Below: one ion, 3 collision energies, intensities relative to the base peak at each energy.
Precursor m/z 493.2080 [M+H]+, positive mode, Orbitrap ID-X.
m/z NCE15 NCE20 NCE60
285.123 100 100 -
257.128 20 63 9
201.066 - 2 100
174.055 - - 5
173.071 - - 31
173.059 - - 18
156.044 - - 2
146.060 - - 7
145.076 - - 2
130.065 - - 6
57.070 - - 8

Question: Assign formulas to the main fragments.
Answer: 257.128 C15H17N2O2+; 201.066 C11H9N2O2+; 173.071 C10H9N2O+
Question: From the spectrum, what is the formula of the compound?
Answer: C26H28N4O6
Question: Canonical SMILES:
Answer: c1c(-c2noc(Cn3nc(-c4ccc(OCCCC)cc4)ccc3=O)n2)cc(OC)c(OC)c1OC
Question: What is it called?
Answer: 6-(4-BUTOXYPHENYL)-2-{[3-(3,4,5-TRIMETHOXYPHENYL)-1,2,4-OXADIAZOL-5-YL]METHYL}-2,3-DIHYDROPYRIDAZIN-3-ONE
